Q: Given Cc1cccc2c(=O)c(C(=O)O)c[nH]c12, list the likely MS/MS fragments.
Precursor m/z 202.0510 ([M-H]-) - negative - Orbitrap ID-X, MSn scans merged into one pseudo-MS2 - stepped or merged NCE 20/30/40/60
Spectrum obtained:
MZ abundance label
143.0374 6 C9H5NO-
157.0530 21 C10H7NO-
158.0607 100 C10H8NO-
202.0502 14 C11H8NO3-
